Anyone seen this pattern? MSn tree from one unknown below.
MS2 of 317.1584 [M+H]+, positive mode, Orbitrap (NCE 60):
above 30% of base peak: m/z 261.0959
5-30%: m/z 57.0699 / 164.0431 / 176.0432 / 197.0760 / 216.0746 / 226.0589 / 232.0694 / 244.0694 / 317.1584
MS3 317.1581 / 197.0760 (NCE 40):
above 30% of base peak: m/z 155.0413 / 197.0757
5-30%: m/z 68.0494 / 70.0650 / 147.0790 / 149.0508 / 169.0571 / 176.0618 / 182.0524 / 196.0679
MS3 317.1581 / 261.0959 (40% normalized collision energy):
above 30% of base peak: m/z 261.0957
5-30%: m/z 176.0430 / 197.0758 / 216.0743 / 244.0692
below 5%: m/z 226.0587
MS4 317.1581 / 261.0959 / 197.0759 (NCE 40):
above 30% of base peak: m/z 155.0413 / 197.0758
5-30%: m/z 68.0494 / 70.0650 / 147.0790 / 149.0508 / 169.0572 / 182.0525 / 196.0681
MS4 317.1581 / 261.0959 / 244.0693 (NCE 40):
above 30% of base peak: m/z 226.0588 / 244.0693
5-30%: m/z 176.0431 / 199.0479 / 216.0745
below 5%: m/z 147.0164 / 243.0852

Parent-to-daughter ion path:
C14H20F3N4O+, minus C4H8 gives C10H12F3N4O+, minus CH3FNO gives C9H9F2N3+
C14H20F3N4O+, minus C4H8 gives C10H12F3N4O+, minus H3N gives C10H9F3N3O+
Formula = C14H19F3N4O
Smiles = CC(C)(C)NC(=O)C1CCN(c2cc(C(F)(F)F)ncn2)C1
